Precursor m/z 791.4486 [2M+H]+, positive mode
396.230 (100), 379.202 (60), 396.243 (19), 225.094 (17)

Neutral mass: 395.2209. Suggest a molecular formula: C23H29N3O3. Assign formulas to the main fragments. 396.230 C23H30N3O3+, 379.202 C23H27N2O3+. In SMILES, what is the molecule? c1(C(=O)N2CCC(CCc3ccc(OC)cc3)CC2)ccc(CNC(N)=O)cc1. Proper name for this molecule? [(4-{4-[2-(4-methoxyphenyl)ethyl]piperidine-1-carbonyl}phenyl)methyl]urea. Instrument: Bruker timsTOF Pro 2. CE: 60 eV. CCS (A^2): 286.1.
